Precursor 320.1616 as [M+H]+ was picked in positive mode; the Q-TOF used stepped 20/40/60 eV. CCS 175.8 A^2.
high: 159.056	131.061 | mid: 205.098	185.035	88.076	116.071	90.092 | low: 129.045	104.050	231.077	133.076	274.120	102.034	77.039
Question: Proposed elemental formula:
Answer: C16H21N3O4
Question: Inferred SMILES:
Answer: CCOC(=O)c1[nH]c2ccccc2c1NC(=O)N(CC)CCO
